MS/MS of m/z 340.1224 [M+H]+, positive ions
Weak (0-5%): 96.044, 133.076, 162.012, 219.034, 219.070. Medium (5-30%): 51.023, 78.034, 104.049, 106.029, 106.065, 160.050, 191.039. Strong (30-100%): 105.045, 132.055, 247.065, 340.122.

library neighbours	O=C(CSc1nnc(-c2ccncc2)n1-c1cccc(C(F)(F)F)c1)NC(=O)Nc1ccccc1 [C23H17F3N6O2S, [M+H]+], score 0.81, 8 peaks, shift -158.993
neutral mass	339.1154
formula	C17H17N5OS
smiles	CCn1c(SCC(=O)Nc2ccccc2)nnc1-c1cccnc1
instrument	Orbitrap ID-X, MSn scans merged into one pseudo-MS2
collision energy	merged NCE 20/30/40/60
